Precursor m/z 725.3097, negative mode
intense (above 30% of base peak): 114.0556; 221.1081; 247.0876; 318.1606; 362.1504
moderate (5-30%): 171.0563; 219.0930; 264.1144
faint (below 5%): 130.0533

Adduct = [2M-H]-
Neutral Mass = 363.1583
Formula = C21H21N3O3
Precursor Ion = C42H41N6O6-
Fragments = 362.1504 C21H20N3O3-, 318.1606 C20H20N3O-, 264.1144 C16H14N3O-, 247.0876 C16H11N2O-, 221.1081 C15H13N2-, 219.0930 C15H11N2-, 171.0563 C10H7N2O-, 114.0556 C5H8NO2-
Smiles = O=C(O)C1CCN(C(=O)CCc2nc3ccccc3n2-c2ccccc2)C1
Instrument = Bruker timsTOF Pro 2
Collision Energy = 60 eV
Ccs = 261.9
